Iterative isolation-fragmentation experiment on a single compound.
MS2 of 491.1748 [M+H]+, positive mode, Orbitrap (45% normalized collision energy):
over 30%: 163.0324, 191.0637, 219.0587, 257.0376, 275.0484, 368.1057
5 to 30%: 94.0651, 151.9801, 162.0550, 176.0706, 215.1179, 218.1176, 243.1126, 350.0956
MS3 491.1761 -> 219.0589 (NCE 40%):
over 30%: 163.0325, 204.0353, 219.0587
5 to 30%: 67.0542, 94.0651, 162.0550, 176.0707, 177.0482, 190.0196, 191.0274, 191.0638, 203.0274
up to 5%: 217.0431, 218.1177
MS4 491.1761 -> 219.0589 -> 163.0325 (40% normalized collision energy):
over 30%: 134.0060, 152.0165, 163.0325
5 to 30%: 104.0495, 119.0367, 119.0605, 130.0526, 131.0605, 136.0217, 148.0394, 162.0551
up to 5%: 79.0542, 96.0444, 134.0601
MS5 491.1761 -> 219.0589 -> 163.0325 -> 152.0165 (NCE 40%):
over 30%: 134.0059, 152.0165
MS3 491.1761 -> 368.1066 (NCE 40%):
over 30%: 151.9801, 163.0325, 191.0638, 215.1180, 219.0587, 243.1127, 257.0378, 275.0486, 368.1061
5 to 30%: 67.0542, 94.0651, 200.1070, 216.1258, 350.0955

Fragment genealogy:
C26H27N4O4S+ -(C15H16N2O3)-> C11H11N2OS+ -(C3H4O)-> C8H7N2S+
C26H27N4O4S+ -(C7H9NO)-> C19H18N3O3S+
{"formula": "C26H26N4O4S", "smiles": "COc1cccc(NC(=O)C2CCCN(c3nc4ccsc4c(=O)n3-c3cccc(OC)c3)C2)c1", "name": "N-(3-METHOXYPHENYL)-1-[3-(3-METHOXYPHENYL)-4-OXO-3H,4H-THIENO[3,2-D]PYRIMIDIN-2-YL]PIPERIDINE-3-CARBOXAMIDE"}
